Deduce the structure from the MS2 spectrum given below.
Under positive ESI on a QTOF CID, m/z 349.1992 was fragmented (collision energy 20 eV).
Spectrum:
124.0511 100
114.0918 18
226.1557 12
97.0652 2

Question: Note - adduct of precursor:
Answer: [M+H]+
Question: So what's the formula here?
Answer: C16H24N6O3
Question: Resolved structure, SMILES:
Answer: CC(C)c1noc(C(NC(=O)Nc2ccnn2C)C2CCOCC2)n1
Question: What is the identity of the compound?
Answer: 3-(1-methyl-1H-pyrazol-5-yl)-1-[(oxan-4-yl)[3-(propan-2-yl)-1,2,4-oxadiazol-5-yl]methyl]urea
